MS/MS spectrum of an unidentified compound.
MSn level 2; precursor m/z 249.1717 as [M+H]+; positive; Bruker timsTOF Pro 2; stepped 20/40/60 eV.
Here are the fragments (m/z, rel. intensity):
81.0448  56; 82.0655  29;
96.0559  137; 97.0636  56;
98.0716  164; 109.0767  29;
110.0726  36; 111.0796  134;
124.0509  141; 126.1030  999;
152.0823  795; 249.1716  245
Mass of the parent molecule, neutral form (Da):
248.1637
Molecular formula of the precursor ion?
C13H21N4O+
Deduce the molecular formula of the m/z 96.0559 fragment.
C4H6N3+
Which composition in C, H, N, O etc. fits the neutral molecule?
C13H20N4O
Note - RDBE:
6
Assigned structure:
CCc1cc(NC(=O)NC2CC3CC3C2)n(C)n1
Name:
3-{bicyclo[3.1.0]hexan-3-yl}-1-(3-ethyl-1-methyl-1H-pyrazol-5-yl)urea
